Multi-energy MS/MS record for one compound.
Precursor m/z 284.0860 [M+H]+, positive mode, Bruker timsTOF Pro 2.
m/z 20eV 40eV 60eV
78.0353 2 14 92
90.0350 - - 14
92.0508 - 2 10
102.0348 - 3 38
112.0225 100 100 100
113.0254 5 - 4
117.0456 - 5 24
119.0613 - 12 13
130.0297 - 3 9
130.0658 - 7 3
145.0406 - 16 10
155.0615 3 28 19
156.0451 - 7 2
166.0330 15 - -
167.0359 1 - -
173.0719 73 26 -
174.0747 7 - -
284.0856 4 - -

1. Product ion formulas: 173.0719 C10H9N2O+; 166.0330 C8H8NOS+; 155.0615 C10H7N2+; 145.0406 C8H5N2O+; 119.0613 C7H7N2+; 117.0456 C7H5N2+; 112.0225 C5H6NS+; 102.0348 C7H4N+
2. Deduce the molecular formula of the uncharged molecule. C15H13N3OS
3. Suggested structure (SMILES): N(C(=O)CCSc1ccccn1)c1ccccc1C#N
